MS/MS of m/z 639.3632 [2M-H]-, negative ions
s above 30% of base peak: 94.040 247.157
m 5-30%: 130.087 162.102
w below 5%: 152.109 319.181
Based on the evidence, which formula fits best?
C16H24N4O3
Major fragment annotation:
247.157 C13H19N4O-, 130.087 C6H12NO2-, 94.040 C4H4N3-
Can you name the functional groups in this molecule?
carboxylic acid, amide, piperidine
Output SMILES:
CC(C)N(CCC(=O)O)C(=O)C1CCN(c2cnccn2)CC1
Which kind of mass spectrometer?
Bruker timsTOF Pro 2
Which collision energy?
60 eV
CCS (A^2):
258.8
